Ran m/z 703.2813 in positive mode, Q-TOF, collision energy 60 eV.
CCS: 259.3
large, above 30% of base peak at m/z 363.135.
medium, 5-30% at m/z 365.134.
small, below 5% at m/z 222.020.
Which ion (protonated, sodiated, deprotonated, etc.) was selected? [2M+Na]+
MONOISOTOPIC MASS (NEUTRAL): 340.1457
Molecular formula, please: C16H24N2O4S
Resolved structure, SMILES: COc1ccccc1S(=O)(=O)NCCC(=O)N1CCCC(C)C1
